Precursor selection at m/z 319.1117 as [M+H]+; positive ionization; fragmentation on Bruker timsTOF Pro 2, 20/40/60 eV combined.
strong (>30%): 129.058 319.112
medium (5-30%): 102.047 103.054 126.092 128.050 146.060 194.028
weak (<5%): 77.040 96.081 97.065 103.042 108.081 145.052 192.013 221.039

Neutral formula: C16H18N2O3S. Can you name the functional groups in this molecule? sulfonamide; benzene ring; pyridine; pyrrolidine. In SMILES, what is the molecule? O=S(=O)(c1cccc2ccncc12)N1CCC2(CCOC2)C1.
